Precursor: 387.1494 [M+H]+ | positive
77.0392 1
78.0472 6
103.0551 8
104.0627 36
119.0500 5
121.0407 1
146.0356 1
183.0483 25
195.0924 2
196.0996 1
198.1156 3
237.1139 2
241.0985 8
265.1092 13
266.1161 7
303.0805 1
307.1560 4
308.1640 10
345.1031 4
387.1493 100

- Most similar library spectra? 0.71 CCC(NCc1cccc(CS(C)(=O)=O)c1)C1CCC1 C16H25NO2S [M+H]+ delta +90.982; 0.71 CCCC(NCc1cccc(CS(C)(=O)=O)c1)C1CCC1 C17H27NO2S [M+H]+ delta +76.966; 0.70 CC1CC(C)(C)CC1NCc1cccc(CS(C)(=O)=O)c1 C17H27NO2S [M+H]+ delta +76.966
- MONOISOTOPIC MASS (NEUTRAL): 386.1413
- Elemental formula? C19H22N4O3S
- Ion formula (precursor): C19H23N4O3S+
- Which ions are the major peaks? 265.1092 C15H13N4O+; 183.0483 C9H11O2S+; 104.0627 C8H8+
- Moieties: sulfone, benzene ring, pyridine
- Translate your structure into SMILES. CC(C)c1noc(-c2ccnc(NCc3cccc(CS(C)(=O)=O)c3)c2)n1
- Instrument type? Bruker timsTOF Pro 2
- Which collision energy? stepped 20/40/60 eV
- CCS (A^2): 195.7
